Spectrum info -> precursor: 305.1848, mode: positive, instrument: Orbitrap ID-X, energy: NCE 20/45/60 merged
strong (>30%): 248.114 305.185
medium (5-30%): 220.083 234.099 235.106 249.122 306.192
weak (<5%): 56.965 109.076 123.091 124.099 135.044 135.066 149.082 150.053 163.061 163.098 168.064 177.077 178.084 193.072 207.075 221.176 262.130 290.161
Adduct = [M]+
Formula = C15H23N5O2
Fragments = 249.122 C11H15N5O2+; 248.114 C11H14N5O2+; 235.106 C10H13N5O2+; 234.099 C10H12N5O2+; 220.083 C9H10N5O2+
Neutral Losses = C4H8 (butene) to 249.122
Smiles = CCCCCN1CCCn2c1nc1c2c(=O)n(C)c(=O)n1C
